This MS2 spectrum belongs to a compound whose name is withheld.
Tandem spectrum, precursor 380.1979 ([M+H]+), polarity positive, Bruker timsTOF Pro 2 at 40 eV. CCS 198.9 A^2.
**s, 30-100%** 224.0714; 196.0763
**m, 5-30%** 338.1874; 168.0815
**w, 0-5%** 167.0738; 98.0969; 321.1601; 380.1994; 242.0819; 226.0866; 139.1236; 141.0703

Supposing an [M+H]+ ion, M works out to 380.1979 - 1.0073 = 379.1906 Da.
56 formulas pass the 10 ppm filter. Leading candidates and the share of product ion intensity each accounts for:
C15H25N9OS +0.9 ppm, 100%
C22H25N3O3 +2.7 ppm, 100%
C12H23F2N9O3 +3.8 ppm, 97%
C17H31F2N3S2 -5.6 ppm, 87%
Tied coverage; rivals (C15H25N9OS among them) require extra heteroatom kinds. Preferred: C22H25N3O3, +2.7 ppm, RDBE 12.
Product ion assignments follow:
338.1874 C20H24N3O2+, loss of ketene (C2H2O)
224.0714 C14H10NO2+, loss of C8H16N2O
196.0763 C13H10NO+, loss of C9H16N2O2
168.0815 C12H10N+, loss of C10H16N2O3
167.0738 C12H9N+, loss of C10H17N2O3
98.0969 C6H12N+, loss of C16H14N2O3
Substructure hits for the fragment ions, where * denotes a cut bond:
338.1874 *NCC1CCCN(C(=O)c2cncc(-c3ccc4c(c3)CCO4)c2)C1
224.0714 *C(=O)c1cncc(-c2ccc3c(c2)CCO3)c1
196.0763 *c1cncc(-c2ccc3c(c2)CCO3)c1
98.0969 *CC1CCCN(*)C1
In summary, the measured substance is c1(C(=O)N2CCCC(CNC(C)=O)C2)cncc(-c2ccc3c(c2)CCO3)c1, of composition C22H25N3O3.
Why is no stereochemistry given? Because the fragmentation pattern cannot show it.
